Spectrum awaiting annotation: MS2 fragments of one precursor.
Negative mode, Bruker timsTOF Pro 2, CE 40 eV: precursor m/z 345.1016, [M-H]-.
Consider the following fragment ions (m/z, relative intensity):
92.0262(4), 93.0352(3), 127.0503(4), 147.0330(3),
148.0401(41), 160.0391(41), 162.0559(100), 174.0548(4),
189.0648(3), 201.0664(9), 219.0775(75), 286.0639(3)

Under [M-H]-, neutral M equals 345.1016 + 1.0073 = 346.1089 Da.
Tolerance 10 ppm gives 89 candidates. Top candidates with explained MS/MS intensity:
C13H16F2N4O5 0.0 ppm, 100%
C18H19ClN2O3 +1.3 ppm, 100%
C17H19N2O4P +1.8 ppm, 100%
C18H19ClN2O3 and C13H16F2N4O5 explain the fragments about equally well. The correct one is C18H19ClN2O3 (+1.3 ppm, RDBE 10).
Observed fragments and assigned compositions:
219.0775 C11H11N2O3-, loss of C7H7Cl
201.0664 C11H9N2O2-, loss of C7H9ClO
162.0559 C9H8NO2-, loss of C9H10ClNO
160.0391 C9H6NO2-, loss of C9H12ClNO
148.0401 C8H6NO2-, loss of C10H12ClNO
Q: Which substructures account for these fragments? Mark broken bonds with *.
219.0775 *Oc1cccc(C(=O)NC2CNCC2O)c1
201.0664 *Oc1cccc(C(=O)NC2CNCC2*)c1
148.0401 *COc1cccc(C(=O)N*)c1
Annotation: O=C(NC1CNCC1O)c1cccc(OCc2cccc(Cl)c2)c1, C18H19ClN2O3
Remember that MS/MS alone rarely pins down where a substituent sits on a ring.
